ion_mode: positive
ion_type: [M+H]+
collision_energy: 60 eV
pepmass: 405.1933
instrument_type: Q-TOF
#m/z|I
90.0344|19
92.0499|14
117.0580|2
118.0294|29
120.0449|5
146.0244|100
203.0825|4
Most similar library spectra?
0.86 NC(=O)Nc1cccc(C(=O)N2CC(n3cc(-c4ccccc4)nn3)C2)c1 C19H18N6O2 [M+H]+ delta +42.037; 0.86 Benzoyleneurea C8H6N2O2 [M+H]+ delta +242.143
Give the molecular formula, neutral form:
C23H24N4O3
Product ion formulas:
146.0244 C8H4NO2+; 120.0449 C7H6NO+; 118.0294 C7H4NO+; 92.0499 C6H6N+; 90.0344 C6H4N+
Give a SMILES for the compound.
O=C(Nc1cccc(C(=O)N2CCCCC2c2nc3ccccc3o2)c1)NC1CC1
Name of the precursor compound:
1-{3-[2-(1,3-benzoxazol-2-yl)piperidine-1-carbonyl]phenyl}-3-cyclopropylurea
